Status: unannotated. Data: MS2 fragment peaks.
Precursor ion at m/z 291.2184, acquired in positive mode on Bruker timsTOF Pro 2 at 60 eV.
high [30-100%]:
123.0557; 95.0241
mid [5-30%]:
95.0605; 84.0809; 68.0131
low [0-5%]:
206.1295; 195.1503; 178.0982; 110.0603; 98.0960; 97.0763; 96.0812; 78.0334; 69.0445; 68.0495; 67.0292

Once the [M+H]+ adduct is accounted for, M = 291.2184 - 1.0073 = 290.2111 Da.
Entry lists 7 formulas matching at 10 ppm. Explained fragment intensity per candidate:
C16H26N4O +1.6 ppm, 100%
C13H27FN4O2 -2.3 ppm, 13%
C9H23FN10 +6.9 ppm, 18%
Fragment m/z 195.1503 (C11H19N2O+) is derivable from C16H26N4O only; C9H23FN10 lacks the atoms for it.
Note: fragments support C16H26N4O best. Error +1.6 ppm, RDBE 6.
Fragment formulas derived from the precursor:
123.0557 C6H7N2O+, loss of C10H20N2
95.0605 C5H7N2+, loss of C11H20N2O
95.0241 C4H3N2O+, loss of C12H24N2
84.0809 C5H10N+, loss of C11H17N3O; tetrahydropyridinium (piperidine type)
68.0131 C3H2NO+, loss of C13H25N3
Observed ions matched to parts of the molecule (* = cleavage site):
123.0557 *C(=O)c1nccn1CC
95.0605 *c1nccn1CC
95.0241 *C(=O)c1nccn1*
84.0809 *N1CCCCC1
Identified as 1'-(1-ethyl-1H-imidazole-2-carbonyl)-1,3'-bipiperidine (C16H26N4O); SMILES: CCn1ccnc1C(=O)N1CCCC(N2CCCCC2)C1
